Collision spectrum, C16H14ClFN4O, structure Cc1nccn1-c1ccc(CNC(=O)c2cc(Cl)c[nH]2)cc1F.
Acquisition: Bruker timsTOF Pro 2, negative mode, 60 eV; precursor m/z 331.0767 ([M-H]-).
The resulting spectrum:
m/z (Th):
99.9964; 155.0616; 175.0680; 98.9885; 81.0474; 127.9912
intensity:
1000; 302; 143; 112; 44; 29
CCS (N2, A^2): 184.5
